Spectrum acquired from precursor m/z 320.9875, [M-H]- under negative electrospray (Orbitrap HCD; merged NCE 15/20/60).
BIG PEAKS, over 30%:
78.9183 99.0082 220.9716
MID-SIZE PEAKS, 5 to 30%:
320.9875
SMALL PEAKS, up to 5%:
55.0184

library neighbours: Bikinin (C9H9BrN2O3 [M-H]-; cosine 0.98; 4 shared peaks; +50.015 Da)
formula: C13H11BrN2O3
fragments: 220.9716 C9H6BrN2-; 99.0082 C4H3O3-; 78.9183 Br-; 55.0184 C3H3O-
rdbe: 9
name: 4-[(5-bromo-8-quinolinyl)amino]-4-oxobutanoic acid
smiles: O=C(O)CCC(=O)Nc1ccc(Br)c2cccnc12
